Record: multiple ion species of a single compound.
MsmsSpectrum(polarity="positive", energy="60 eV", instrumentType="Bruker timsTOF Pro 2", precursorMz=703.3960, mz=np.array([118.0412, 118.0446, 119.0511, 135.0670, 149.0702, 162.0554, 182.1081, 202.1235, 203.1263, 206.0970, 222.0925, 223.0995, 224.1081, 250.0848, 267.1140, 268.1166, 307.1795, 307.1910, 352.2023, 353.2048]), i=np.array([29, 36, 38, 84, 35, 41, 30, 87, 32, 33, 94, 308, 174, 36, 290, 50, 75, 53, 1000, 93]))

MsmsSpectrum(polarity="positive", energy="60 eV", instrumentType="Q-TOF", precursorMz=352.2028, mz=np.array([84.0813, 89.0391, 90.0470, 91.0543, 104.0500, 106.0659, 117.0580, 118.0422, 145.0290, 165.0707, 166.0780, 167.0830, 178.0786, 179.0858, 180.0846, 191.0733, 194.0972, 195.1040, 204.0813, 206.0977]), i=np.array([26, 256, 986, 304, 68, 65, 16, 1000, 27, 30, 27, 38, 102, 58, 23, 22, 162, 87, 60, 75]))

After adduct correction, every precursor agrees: 351.1944 from 703.3960 as [2M+H]+; 351.1955 from 352.2028 as [M+H]+.
- Elemental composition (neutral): C21H25N3O2
- Assigned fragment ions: from the [2M+H]+ precursor, 352.2023 C21H26N3O2+, 267.1140 C16H15N2O2+, 224.1081 C15H14NO+, 222.0925 C15H12NO+, 202.1235 C13H16NO+
- Any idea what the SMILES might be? NC(=O)C(NC(=O)c1ccc(CN2CCCCC2)cc1)c1ccccc1
